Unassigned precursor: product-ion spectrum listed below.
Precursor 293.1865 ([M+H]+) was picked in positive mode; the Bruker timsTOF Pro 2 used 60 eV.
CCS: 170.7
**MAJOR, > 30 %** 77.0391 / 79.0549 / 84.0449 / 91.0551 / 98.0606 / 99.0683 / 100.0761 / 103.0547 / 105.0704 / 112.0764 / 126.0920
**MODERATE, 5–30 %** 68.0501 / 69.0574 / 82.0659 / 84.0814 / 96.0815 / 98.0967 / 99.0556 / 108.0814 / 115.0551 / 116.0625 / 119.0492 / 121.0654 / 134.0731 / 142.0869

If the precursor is [M+H]+, then M = 293.1865 - 1.0073 = 292.1792 Da.
13 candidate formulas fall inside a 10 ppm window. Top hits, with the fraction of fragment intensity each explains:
C9H24N8OS -0.5 ppm, 58%
C16H24N2O3 +1.8 ppm, 100%
C10H25N6O2P +5.3 ppm, 65%
C14H21FN6 -6.7 ppm, 54%
C9H21FN8O2 +7.1 ppm, 64%
The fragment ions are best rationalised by C16H24N2O3 (delta +1.8 ppm, RDBE 6).
Diagnostic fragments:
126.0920 C7H12NO+, loss of C9H13NO2
105.0704 C8H9+, loss of C8H16N2O3
103.0547 C8H7+, loss of C8H18N2O3
99.0683 C5H9NO+, loss of C11H16NO2
98.0606 C5H8NO+, loss of C11H17NO2
91.0551 C7H7+, loss of C9H18N2O3
84.0449 C4H6NO+, loss of C12H19NO2
79.0549 C6H7+, loss of C10H18N2O3
77.0391 C6H5+, loss of C10H20N2O3; phenyl
Bond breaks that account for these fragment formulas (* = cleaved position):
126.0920 *CCN1CCOC(C)C1*
105.0704 *c1cc(C)ccc1C
103.0547 *c1cc(C)ccc1C
99.0683 *C1C(C)OCCN1*
Pretty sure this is (2R,3S)-4-[2-(2,5-dimethylphenoxy)ethyl]-2-methylmorpholine-3-carboxamide, C16H24N2O3, SMILES Cc1ccc(C)c(OCCN2CCOC(C)C2C(N)=O)c1.
